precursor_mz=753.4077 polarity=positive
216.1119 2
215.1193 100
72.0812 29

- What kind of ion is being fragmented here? [2M+H]+
- Neutral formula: C21H24N6O
- Elemental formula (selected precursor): C42H49N12O2+
- Interpreted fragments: 215.1193 C13H15N2O+; 72.0812 C4H10N+
- IHD? 13
- Groups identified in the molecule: amide; tertiary amine; nitrile; benzene ring; pyridine; indole
- Which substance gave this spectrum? N-{2-[(3-cyanopyridin-2-yl)amino]ethyl}-1-[2-(dimethylamino)ethyl]-1H-indole-3-carboxamide
- Please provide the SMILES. CN(C)CCn1cc(C(=O)NCCNc2ncccc2C#N)c2ccccc21
- Instrument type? Bruker timsTOF Pro 2
- Collision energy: 60 eV
- Collision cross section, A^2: 265.1
